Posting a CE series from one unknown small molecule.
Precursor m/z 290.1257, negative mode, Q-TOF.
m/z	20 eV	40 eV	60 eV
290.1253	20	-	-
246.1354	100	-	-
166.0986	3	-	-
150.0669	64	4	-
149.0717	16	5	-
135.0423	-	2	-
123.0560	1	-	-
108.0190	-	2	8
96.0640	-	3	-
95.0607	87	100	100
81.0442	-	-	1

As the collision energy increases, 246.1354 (C12H16N5O-) gives way to 95.0607 (C5H7N2-) as the dominant ion.
1. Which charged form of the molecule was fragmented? [M-H]-
2. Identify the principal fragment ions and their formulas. 246.1354 C12H16N5O-; 150.0669 C7H8N3O-; 149.0717 C8H9N2O-; 95.0607 C5H7N2-
3. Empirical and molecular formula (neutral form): C13H17N5O3
4. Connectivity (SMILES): Cc1cc(C)n(CCC(=O)Nc2cnn(CC(=O)O)c2)n1
